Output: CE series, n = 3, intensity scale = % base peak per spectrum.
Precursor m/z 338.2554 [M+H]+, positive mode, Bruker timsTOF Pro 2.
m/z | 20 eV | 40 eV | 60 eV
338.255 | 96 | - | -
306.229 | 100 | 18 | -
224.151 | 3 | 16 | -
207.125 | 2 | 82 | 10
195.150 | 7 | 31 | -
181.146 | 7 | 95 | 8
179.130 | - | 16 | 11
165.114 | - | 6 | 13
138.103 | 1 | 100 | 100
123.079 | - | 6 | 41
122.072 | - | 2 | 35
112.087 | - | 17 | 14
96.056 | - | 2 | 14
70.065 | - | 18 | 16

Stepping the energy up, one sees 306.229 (C16H28N5O+) lose its lead to 138.103 (C7H12N3+).
Determine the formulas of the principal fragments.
306.229 C16H28N5O+; 224.151 C10H18N5O+; 207.125 C10H15N4O+; 195.150 C11H19N2O+; 181.146 C9H17N4+; 179.130 C9H15N4+; 165.114 C8H13N4+; 138.103 C7H12N3+
Which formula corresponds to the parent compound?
C17H31N5O2
Annotation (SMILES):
CCC(CC)(CNC(=O)N1CCn2c(C(C)C)nnc2C1C)OC
What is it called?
N-(2-ethyl-2-methoxybutyl)-8-methyl-3-(propan-2-yl)-5H,6H,7H,8H-[1,2,4]triazolo[4,3-a]pyrazine-7-carboxamide
